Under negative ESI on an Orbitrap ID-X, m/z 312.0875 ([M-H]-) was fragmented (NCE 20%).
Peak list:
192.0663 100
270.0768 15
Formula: C17H15NO5
Fragments: 270.0768 C15H12NO4-; 192.0663 C10H10NO3-
Smiles: CC(=O)Nc1ccc(OC2(C)OC(=O)c3ccccc3O2)cc1
Name: Parcetasal
